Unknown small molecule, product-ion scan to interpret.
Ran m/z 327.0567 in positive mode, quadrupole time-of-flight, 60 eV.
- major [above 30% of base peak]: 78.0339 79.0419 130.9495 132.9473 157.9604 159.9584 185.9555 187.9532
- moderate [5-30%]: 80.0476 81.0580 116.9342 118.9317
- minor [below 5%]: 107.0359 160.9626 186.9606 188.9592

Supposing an [M+H]+ ion, M works out to 327.0567 - 1.0073 = 326.0494 Da.
The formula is C11H15BrN6O (+1.1 ppm, RDBE 7).
Which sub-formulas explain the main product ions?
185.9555 C6H5BrNO+, loss of C5H11N5
157.9604 C5H5BrN+, loss of C6H11N5O
107.0359 C4H3N4+, loss of C7H13BrN2O
81.0580 C5H7N+, loss of C6H9BrN5O
79.0419 C5H5N+, loss of C6H11BrN5O
78.0339 C5H4N+, loss of C6H12BrN5O
Pieces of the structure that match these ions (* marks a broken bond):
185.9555 *C(=O)c1cc(Br)cn1C
157.9604 *c1cc(Br)cn1C
107.0359 *CCC(*)c1nnn[nH]1
81.0580 *c1cc(*)n(C)c1
Pretty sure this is 4-bromo-1-methyl-N-[1-(1H-1,2,3,4-tetrazol-5-yl)butyl]-1H-pyrrole-2-carboxamide, C11H15BrN6O, SMILES CCCC(NC(=O)c1cc(Br)cn1C)c1nnn[nH]1.
